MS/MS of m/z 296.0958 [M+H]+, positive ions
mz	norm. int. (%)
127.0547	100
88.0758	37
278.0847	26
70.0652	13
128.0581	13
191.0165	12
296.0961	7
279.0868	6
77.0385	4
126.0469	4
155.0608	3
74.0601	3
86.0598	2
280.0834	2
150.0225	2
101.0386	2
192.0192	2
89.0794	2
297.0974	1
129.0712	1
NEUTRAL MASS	295.0878
FORMULA	C14H17NO4S
NEUTRAL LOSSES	H2O (water) to 278.0847
SMILES	O=S(=O)(c1ccc2ccccc2c1)N(CCO)CCO
INSTRUMENT	Bruker timsTOF Pro 2
COLLISION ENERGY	stepped 20/40/60 eV
CCS	161.5
